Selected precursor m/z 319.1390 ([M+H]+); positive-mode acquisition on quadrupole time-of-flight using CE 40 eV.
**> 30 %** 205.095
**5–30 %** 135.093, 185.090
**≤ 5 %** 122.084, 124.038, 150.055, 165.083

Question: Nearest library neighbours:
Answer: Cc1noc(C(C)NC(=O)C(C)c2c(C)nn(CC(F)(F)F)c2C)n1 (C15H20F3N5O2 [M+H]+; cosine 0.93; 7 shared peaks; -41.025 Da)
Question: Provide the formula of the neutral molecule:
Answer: C13H17F3N4O2
Question: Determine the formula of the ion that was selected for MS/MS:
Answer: C13H18F3N4O2+
Question: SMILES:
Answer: n1(CC(F)(F)F)nc(C)c(C(C)c2nc(COC)no2)c1C
